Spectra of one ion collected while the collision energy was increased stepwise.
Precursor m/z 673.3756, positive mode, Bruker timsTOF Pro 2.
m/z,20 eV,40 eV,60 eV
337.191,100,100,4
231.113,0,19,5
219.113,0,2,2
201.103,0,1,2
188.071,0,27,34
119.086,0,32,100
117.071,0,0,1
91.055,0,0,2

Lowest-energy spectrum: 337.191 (C21H25N2O2+) on top. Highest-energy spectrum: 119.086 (C9H11+) on top.
Adduct: [2M+H]+
Fragmentation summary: 337.191 C21H25N2O2+; 231.113 C13H15N2O2+; 188.071 C11H10NO2+; 119.086 C9H11+
Neutral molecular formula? C21H24N2O2
Translate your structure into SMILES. Cc1cccc(C)c1CN(C)C(=O)c1cccc(NC(=O)C2CC2)c1
